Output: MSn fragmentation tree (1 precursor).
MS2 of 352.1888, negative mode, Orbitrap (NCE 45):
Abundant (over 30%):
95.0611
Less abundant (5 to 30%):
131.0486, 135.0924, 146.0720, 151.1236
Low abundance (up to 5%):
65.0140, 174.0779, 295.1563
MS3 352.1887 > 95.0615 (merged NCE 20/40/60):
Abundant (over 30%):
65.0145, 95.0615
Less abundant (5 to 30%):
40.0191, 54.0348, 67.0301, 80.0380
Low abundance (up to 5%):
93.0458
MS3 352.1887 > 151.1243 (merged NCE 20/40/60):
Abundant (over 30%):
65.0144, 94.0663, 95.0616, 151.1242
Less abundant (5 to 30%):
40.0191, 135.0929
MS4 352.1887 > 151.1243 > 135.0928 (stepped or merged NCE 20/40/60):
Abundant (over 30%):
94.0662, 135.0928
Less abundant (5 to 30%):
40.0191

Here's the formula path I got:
C18H22N7O- -(C13H15N5O)-> C5H7N2-
C18H22N7O- -(C9H7N5O)-> C9H15N2- -(CH4)-> C8H11N2-
{"adduct": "[M-H]-", "formula": "C18H23N7O", "smiles": "n1(C(C)(C)C)ncc(C(=O)Nc2cccc(-c3nnnn3C)c2)c1CC"}
